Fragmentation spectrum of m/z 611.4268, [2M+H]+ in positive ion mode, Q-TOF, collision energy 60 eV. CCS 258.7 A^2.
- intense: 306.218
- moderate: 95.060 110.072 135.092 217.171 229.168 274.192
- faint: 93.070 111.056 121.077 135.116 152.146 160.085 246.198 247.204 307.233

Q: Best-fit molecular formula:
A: C17H27N3O2
Q: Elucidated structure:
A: COC(C(=O)NCC1CC1C1CCCCC1)c1cnn(C)c1
